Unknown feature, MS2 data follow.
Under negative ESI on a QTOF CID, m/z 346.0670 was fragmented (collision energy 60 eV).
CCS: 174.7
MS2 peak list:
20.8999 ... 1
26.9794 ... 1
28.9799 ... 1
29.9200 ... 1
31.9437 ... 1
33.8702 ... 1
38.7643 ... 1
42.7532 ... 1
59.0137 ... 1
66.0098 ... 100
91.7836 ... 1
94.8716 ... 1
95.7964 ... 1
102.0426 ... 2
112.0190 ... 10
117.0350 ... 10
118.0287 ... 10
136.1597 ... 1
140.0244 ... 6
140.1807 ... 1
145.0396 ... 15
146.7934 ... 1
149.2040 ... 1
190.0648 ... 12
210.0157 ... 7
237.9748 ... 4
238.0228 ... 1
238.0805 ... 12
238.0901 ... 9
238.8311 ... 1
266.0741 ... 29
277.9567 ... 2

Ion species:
[M-H]-
Neutral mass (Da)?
347.0740
Precursor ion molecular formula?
C16H13FN3O3S-
MS2 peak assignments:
210.0157 C8H5FN3OS-; 140.0244 C8H2N3-; 66.0098 C2N3-
What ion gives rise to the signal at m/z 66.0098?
C2N3-
Which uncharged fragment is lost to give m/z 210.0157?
C8H8O2
Empirical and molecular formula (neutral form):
C16H14FN3O3S
What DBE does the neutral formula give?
11
What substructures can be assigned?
methoxy, benzene ring, aryl fluoride
SMILES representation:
COc1cccc(CS(=O)(=O)c2nnc(-c3ccccc3F)[nH]2)c1
